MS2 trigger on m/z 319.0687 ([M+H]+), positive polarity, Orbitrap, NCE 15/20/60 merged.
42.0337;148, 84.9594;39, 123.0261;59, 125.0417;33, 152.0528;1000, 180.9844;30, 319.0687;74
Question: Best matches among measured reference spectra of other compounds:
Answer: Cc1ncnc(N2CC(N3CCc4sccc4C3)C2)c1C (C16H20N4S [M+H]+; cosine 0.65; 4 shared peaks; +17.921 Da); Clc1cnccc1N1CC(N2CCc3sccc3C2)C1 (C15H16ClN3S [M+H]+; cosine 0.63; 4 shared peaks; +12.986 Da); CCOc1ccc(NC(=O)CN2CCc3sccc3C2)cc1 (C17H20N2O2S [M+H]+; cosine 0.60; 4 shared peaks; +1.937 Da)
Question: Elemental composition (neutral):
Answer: C14H14N4OS2
Question: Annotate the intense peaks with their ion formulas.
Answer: 152.0528 C8H10NS+; 125.0417 C7H9S+; 123.0261 C7H7S+; 42.0337 C2H4N+
Question: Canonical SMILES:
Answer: Cc1cc(=O)n2nc(CN3CCc4sccc4C3)sc2n1
